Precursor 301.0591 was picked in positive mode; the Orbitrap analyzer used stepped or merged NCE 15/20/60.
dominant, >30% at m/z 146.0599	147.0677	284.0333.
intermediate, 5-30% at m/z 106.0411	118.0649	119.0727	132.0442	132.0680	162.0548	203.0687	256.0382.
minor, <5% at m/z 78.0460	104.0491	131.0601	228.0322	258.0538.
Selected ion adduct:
[M+H]+
Molecule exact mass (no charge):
300.0528
Formula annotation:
C10H12N4O5S
Give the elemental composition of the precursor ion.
C10H13N4O5S+
Which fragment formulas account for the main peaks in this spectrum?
284.0333 C10H10N3O5S+, 256.0382 C9H10N3O4S+, 203.0687 C10H9N3O2+, 147.0677 C9H9NO+, 146.0599 C9H8NO+, 132.0442 C8H6NO+, 119.0727 C8H9N+, 118.0649 C8H8N+
Ontology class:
Organoheterocyclic compounds / Indoles and derivatives
Inferred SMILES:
CN1c2cc(O)c(N=NC(N)=O)cc2CC1S(=O)(=O)O
What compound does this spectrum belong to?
Carbazochrome sulfonic acid
